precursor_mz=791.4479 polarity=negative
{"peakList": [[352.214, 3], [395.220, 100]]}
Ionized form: [2M-H]-
Give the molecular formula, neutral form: C21H28N6O2
Main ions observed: 395.220 C21H27N6O2-
Functional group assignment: amide; pyridine; piperidine; pyrazole
Give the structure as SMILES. CC1CCCN(c2cc(C(=O)N3CCCC(c4cc(C(N)=O)[nH]n4)C3)ccn2)C1
Which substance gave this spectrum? 3-{1-[2-(3-methylpiperidin-1-yl)pyridine-4-carbonyl]piperidin-3-yl}-1H-pyrazole-5-carboxamide
Instrument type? Bruker timsTOF Pro 2
CE: stepped 20/40/60 eV
Collision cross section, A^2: 271.0
